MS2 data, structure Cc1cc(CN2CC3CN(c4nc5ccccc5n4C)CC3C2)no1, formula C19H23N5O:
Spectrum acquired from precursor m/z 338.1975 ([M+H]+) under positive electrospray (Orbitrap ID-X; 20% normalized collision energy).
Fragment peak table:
338.1976/100, 255.1607/8, 191.1179/3, 160.0869/6, 108.0806/38
